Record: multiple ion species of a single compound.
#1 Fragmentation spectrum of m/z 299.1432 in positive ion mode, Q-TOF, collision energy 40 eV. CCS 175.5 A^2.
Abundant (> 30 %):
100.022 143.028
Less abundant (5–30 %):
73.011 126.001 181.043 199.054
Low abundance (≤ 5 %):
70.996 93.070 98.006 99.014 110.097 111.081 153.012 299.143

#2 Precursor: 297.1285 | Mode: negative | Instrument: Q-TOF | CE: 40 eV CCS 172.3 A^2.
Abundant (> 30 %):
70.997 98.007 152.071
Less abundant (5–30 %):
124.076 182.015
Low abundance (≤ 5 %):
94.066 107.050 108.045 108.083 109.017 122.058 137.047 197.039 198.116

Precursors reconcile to 298.1359 from 299.1432 as [M+H]+; 298.1358 from 297.1285 as [M-H]-.
Empirical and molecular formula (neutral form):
C14H22N2O3S
Annotated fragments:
from the [M-H]- precursor, 182.015 C7H6N2O2S-; 152.071 C8H10NO2-; 137.047 C7H7NO2-; 124.076 C7H10NO-; 98.007 C4H4NS-
Compound:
N-[3-ethoxy-1-(hydroxymethyl)-2,2-dimethylcyclobutyl]-4-methyl-1,3-thiazole-5-carboxamide
What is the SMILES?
C1(CO)(NC(=O)c2scnc2C)CC(OCC)C1(C)C
